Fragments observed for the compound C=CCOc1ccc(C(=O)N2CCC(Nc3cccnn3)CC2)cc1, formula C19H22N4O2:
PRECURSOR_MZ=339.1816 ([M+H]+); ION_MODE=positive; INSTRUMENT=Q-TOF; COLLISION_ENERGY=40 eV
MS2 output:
s, > 30 %: 161.0602
m, 5–30 %: 121.0289 105.0703 119.0497 133.0653 91.0542
w, ≤ 5 %: 115.0546 79.0548
Collision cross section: 185.1
